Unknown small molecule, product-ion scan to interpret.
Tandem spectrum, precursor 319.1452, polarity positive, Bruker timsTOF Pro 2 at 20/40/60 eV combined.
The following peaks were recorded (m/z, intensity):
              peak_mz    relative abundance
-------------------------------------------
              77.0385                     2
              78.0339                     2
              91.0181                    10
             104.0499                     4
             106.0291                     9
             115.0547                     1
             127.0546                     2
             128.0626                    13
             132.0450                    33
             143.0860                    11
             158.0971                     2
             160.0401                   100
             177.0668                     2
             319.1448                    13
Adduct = [M+H]+
Neutral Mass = 318.1368
Precursor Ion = C20H19N2O2+
Fragments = 160.0401 C9H6NO2+; 143.0860 C11H11+; 132.0450 C8H6NO+; 128.0626 C10H8+; 104.0499 C7H6N+; 91.0181 C6H3O+
Formula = C20H18N2O2
Rdbe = 13
Groups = amide; benzene ring
Smiles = Cc1nc2c(C(=O)N3Cc4ccccc4C4(CC4)C3)cccc2o1
